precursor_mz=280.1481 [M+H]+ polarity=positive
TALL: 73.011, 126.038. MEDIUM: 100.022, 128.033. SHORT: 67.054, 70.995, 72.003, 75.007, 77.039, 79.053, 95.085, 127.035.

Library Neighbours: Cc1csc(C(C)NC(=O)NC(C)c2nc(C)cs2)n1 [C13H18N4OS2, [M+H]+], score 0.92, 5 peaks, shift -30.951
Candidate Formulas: C14H21N3OS (+1.0 ppm), C9H16F3N7 (-4.0 ppm), C16H19F2NO (-9.5 ppm); 17 CHNOPSFCl formulas within 10 ppm
Formula: C14H21N3OS
Precursor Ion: C14H22N3OS+
Fragments: 126.038 C6H8NS+; 100.022 C4H6NS+
Smiles: c1sc(C(C)NC(=O)NCC2CC=CCC2)nc1C
Name: 1-[(cyclohex-3-en-1-yl)methyl]-3-[1-(4-methyl-1,3-thiazol-2-yl)ethyl]urea
Instrument: Bruker timsTOF Pro 2
Collision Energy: 60 eV
Ccs: 169.5
